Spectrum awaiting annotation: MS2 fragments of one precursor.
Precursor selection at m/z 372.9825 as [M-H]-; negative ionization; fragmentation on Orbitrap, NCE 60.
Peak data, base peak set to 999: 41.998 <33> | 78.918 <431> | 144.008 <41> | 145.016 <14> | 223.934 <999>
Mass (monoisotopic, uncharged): 373.9902. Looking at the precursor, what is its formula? C16H10BrN2O4-. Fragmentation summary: 223.934 C8H3BrNO2-, 41.998 CNO-. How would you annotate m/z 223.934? C8H3BrNO2-. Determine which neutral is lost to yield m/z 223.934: C8H7NO2. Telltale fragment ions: 41.998 = cyanate. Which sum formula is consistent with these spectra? C16H11BrN2O4. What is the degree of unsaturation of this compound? 12. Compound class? Isoindoles and derivatives / Isoindolines. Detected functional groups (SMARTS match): amide, imide, methoxy, benzene ring, aryl bromide. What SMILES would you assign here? C(=O)(NN1C(=O)c2ccc(Br)cc2C1=O)c1cccc(OC)c1.
